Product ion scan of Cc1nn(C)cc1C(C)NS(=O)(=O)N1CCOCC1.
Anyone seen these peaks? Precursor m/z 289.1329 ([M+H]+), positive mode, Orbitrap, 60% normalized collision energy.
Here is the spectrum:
m/z (Th): 94.0526,95.0605,96.0683,97.0761,108.0557,122.0714,123.0793,123.0917
Rel. Int.: 0.82,0.93,0.68,0.67,0.61,0.94,0.92,1.00
